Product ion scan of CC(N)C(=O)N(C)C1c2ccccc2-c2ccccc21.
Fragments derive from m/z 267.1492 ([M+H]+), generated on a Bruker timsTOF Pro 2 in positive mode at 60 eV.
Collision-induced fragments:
[115.0540, 90]
[164.0606, 44] C13H8+
[165.0702, 100] C13H9+
[188.1290, 6]
[190.0616, 3] C14H8N+
